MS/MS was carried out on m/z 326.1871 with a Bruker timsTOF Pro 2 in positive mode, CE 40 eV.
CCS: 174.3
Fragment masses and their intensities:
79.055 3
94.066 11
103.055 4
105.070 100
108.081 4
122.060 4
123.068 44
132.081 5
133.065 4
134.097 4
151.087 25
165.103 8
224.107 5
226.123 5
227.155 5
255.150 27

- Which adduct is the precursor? [M+H]+
- Determine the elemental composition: C19H23N3O2
- Can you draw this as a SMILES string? c1(=O)cc(CN2CCCNC(=O)C2Cc2ccccc2)ccn1C
